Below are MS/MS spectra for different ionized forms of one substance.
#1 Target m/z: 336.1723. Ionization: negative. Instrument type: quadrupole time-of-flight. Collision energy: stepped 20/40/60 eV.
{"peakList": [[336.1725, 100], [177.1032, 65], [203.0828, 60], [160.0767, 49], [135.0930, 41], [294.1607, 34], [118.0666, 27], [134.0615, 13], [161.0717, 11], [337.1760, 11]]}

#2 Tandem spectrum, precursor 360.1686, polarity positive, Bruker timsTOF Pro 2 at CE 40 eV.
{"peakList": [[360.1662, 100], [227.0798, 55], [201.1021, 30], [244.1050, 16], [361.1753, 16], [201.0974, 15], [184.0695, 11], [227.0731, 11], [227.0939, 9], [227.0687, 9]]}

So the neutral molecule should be 337.1796 from 336.1723 as [M-H]-; 337.1794 from 360.1686 as [M+Na]+.
Question: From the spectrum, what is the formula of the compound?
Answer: C20H23N3O2
Question: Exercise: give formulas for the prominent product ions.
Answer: from the [M-H]- precursor, 294.1607 C18H20N3O-, 203.0828 C11H11N2O2-, 177.1032 C10H13N2O-, 160.0767 C10H10NO-, 135.0930 C8H11N2-
Question: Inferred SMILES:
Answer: CC(=O)Nc1cccc(C(C)NC(=O)NC2CCc3ccccc32)c1
